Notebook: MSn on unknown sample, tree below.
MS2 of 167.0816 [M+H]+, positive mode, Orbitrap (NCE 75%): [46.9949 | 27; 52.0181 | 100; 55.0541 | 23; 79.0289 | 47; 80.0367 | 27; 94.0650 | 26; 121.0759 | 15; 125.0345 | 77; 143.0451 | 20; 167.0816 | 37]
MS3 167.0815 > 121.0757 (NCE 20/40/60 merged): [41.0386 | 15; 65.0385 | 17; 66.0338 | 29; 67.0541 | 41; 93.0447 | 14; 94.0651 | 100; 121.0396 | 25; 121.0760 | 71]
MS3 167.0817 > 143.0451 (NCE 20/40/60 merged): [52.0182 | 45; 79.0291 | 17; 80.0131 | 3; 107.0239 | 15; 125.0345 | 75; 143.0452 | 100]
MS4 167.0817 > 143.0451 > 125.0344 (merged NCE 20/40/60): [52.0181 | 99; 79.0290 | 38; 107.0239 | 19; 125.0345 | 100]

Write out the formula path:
C8H11N2O2+ -(CH2O2)-> C7H9N2+
1. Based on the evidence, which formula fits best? C8H10N2O2
2. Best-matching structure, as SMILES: O=C(O)c1cn2c(n1)CCCC2
